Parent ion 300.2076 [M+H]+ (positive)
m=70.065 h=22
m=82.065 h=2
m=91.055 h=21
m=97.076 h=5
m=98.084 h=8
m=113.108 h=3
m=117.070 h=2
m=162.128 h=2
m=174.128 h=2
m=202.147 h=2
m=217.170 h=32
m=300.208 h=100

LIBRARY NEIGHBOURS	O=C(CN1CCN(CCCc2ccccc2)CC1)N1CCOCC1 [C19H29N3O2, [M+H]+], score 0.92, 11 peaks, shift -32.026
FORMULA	C18H25N3O
FRAGMENTS	217.170 C14H21N2+, 98.084 C5H10N2+, 97.076 C5H9N2+, 91.055 C7H7+, 70.065 C4H8N+
DIAGNOSTIC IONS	91.055 = benzyl/tropylium
RDBE	8
SMILES	Cc1cc(CN2CCN(CCCc3ccccc3)CC2)no1
INSTRUMENT	Bruker timsTOF Pro 2
COLLISION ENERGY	20/40/60 eV combined
CCS	168.7
